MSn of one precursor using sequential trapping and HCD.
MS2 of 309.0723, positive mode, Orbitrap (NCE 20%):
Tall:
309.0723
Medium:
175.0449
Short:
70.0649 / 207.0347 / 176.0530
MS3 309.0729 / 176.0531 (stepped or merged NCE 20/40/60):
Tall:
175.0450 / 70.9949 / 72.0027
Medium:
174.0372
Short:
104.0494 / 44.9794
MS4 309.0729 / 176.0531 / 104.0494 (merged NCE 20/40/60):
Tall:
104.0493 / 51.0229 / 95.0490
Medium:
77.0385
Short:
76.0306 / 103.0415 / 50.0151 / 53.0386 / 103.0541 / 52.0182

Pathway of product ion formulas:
C14H17N2O2S2+, minus C4H7NO2S gives C10H10NS+
PRECURSOR_TYPE: [M+H]+
Give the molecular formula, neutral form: C14H16N2O2S2
What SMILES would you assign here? c1cc(S(=O)(=O)NC2(C)CC2)ccc1-c1nc(C)cs1
